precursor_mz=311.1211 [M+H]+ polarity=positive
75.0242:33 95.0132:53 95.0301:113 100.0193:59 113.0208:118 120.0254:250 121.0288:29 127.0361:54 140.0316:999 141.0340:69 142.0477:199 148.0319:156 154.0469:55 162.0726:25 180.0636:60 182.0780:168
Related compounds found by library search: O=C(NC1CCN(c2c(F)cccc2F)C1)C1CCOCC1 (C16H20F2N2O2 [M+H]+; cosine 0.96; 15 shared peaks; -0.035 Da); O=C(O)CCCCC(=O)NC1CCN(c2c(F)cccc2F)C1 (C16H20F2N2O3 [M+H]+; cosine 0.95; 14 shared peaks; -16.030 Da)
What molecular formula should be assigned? C15H16F2N2O3
Formula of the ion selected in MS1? C15H17F2N2O3+
Groups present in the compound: carboxylic acid, amide, aniline nitrogen, benzene ring, pyrrolidine, aryl fluoride
Structure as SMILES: c1ccc(F)c(N2CCC(NC(=O)C3(C(=O)O)CC3)C2)c1F
Instrument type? Bruker timsTOF Pro 2
Which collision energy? 60 eV
Collision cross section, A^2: 165.9
